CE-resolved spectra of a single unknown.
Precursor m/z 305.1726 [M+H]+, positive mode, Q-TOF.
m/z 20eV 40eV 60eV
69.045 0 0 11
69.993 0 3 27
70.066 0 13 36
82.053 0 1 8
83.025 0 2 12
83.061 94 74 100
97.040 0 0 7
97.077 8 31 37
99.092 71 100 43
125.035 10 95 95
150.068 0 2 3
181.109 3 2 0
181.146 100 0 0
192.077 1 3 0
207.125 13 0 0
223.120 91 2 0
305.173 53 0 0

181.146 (C9H17N4+) dominates at low energy and 83.061 (C4H7N2+) at high energy.
1. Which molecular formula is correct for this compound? C14H20N6O2
2. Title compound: 4-methyl-N-(5-methyl-1,2-oxazol-3-yl)-3-(1-methyl-1H-imidazol-2-yl)piperazine-1-carboxamide
3. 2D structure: Cc1cc(NC(=O)N2CCN(C)C(c3nccn3C)C2)no1
